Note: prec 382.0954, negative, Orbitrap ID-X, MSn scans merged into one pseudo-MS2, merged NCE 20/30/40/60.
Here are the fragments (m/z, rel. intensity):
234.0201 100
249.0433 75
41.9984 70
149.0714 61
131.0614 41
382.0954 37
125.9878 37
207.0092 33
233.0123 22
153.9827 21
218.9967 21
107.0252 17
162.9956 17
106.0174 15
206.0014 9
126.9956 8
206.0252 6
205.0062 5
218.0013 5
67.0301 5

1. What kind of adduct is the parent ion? [M-H]-
2. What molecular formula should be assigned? C20H18ClN3O3
3. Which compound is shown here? 2-anilino-N'-{[5-(3-chloro-4-methoxyphenyl)-2-furyl]methylene}acetohydrazide
4. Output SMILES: COc1ccc(-c2ccc(C=NNC(=O)CNc3ccccc3)o2)cc1Cl
